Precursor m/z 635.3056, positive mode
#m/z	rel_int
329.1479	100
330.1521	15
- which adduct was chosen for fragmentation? [2M+Na]+
- Which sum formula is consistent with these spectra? C16H22N2O4
- For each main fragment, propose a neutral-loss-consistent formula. 329.1479 C16H22N2NaO4+
- Instrument: Bruker timsTOF Pro 2
- Collision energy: 20 eV
- Collision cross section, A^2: 240.7
